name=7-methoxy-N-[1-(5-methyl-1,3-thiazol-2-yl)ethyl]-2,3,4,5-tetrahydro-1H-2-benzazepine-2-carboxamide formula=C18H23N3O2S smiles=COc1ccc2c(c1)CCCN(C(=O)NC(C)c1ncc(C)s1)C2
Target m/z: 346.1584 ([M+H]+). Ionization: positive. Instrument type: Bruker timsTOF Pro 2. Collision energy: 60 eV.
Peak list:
|n|peak_mz|Int.|
|:---|:---|:---|
|1|135.081|1000|
|2|126.038|845|
|3|73.011|237|
|4|105.070|121|
|5|91.055|110|
|6|79.055|87|
|7|103.055|67|
|8|77.039|52|
|9|92.062|36|
|10|120.057|27|
|11|161.097|26|
CCS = 181.3
